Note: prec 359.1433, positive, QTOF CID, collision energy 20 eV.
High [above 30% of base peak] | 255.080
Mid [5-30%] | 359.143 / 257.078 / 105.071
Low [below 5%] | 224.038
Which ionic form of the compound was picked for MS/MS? [M+H]+
Mass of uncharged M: 358.1351
Molecular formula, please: C19H22N2O3S
Which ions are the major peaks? 105.071 C8H9+
Enter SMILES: CC(c1ccccc1)N(C)C(=O)c1ccc(N2CCCS2(=O)=O)cc1
